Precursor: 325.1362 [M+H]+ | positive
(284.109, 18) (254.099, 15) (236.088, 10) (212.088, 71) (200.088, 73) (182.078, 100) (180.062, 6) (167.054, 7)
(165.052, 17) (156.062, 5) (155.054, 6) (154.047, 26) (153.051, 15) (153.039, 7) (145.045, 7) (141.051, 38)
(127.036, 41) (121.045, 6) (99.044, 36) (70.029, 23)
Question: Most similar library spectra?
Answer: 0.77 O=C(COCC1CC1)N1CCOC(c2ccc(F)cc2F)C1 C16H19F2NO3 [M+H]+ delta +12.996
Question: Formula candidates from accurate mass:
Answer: C8H20ClF3N6O2 (+0.3 ppm), C16H18F2N2O3 (+1.2 ppm), C14H20F4N2S (+1.8 ppm), C22H16N2O (+8.2 ppm), C12H14F2N8O (+9.4 ppm); 49 CHNOPSFCl formulas within 10 ppm
Question: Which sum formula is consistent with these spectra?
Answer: C16H18F2N2O3
Question: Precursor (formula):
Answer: C16H19F2N2O3+
Question: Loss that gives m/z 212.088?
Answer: C5H7NO2
Question: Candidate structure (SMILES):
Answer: CC(=O)N1CC(C(=O)N2CCOC(c3ccc(F)c(F)c3)C2)C1
Question: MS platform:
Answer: Bruker timsTOF Pro 2
Question: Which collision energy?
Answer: 40 eV
Question: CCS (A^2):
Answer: 170.7
